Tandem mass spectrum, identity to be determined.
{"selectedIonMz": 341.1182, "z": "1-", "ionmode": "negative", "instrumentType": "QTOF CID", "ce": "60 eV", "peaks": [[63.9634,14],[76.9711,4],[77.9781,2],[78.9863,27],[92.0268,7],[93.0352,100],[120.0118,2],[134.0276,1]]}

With [M-H]- as the ion type, we get M = 341.1182 + 1.0073 = 342.1255.
formula_candidates=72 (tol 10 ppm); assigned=C15H22N2O5S; error=+1.6 ppm; rdbe=6
Product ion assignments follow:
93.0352 C6H5O-, loss of C9H16N2O4S
92.0268 C6H4O-, loss of C9H17N2O4S
78.9863 CH3O2S-, loss of C14H18N2O3
76.9711 CHO2S-, loss of C14H20N2O3
63.9634 O2S-, loss of C15H21N2O3
Proposed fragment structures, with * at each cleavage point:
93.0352 *Oc1cccc(*)c1
92.0268 *Oc1cccc(*)c1
78.9863 *S(C)(=O)=O
76.9711 *S(C)(=O)=O
All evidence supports C15H22N2O5S with the connectivity CC1CN(CCOc2cccc(C(=O)O)c2)CCN1S(C)(=O)=O.
